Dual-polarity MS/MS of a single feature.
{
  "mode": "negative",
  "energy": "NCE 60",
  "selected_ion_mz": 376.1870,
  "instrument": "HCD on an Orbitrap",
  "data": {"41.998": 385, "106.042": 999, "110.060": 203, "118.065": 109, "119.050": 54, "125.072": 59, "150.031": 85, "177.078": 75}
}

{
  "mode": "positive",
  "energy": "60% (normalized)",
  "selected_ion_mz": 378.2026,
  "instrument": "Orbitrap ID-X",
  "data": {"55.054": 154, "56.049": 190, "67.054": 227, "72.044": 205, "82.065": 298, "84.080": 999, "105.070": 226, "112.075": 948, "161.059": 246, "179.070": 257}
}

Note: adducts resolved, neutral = 377.1943 from 376.1870 as [M-H]-; 377.1953 from 378.2026 as [M+H]+.
{"formula": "C19H27N3O5", "fragments": "from the [M+H]+ precursor, 179.070 C10H11O3+, 161.059 C10H9O2+, 112.075 C6H10NO+, 84.080 C5H10N+, 82.065 C5H8N+", "smiles": "COc1cc(C(=O)O)ccc1CCNC(=O)C1CCN(C(=O)N(C)C)CC1"}
